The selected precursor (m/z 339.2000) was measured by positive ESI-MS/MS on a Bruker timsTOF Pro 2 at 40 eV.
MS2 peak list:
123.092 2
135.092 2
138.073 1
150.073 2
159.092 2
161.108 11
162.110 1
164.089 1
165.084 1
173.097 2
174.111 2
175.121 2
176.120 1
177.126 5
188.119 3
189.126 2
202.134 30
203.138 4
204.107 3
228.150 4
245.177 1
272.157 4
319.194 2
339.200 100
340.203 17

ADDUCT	[M+H]+
FORMULA	C17H24F2N4O
SMILES	OCC(F)(F)CN1CCN(c2nc(C3CC3)nc3c2CCC3)CC1
NAME	3-(4-{2-cyclopropyl-5H,6H,7H-cyclopenta[d]pyrimidin-4-yl}piperazin-1-yl)-2,2-difluoropropan-1-ol
